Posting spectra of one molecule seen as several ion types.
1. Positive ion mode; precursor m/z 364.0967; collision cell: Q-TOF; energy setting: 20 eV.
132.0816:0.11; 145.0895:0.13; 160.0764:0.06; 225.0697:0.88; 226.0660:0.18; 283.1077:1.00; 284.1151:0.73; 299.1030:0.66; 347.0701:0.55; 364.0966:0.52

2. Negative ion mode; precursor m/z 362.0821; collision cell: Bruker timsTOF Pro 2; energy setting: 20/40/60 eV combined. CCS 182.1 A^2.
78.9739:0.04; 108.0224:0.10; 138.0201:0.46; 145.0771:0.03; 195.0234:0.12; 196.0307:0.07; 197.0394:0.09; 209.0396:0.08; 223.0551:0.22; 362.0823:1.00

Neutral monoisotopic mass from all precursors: 363.0894 from 364.0967 as [M+H]+; 363.0894 from 362.0821 as [M-H]-.
- State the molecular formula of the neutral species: C16H17N3O5S
- Fragment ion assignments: from the [M+H]+ precursor, 347.0701 C16H15N2O5S+, 284.1151 C16H16N2O3+, 283.1077 C16H15N2O3+, 225.0697 C10H13N2O2S+, 145.0895 C10H11N+
- Enter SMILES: NS(=O)(=O)c1ccc2c(c1)CCN2CCOc1ccccc1[N+](=O)[O-]
